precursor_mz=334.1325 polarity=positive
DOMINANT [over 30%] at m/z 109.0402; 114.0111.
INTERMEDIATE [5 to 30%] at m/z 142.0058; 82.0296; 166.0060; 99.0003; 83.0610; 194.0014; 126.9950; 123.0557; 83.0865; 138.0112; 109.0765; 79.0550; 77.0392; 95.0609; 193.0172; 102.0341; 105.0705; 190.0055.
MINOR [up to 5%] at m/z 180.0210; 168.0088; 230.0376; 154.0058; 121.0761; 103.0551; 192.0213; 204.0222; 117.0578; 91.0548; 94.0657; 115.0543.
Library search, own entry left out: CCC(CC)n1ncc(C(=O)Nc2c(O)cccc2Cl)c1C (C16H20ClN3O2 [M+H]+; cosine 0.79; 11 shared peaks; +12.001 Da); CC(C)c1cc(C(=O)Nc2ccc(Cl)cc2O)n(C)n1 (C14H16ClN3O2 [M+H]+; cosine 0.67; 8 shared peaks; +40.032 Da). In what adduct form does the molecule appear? [M+H]+. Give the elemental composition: C17H20ClN3O2. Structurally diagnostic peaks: 77.0392 = phenyl. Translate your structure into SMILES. Cn1cc(C(=O)Nc2ccc(Cl)cc2O)c(C2CCCCC2)n1. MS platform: Bruker timsTOF Pro 2. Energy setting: 60 eV. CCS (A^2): 187.3.
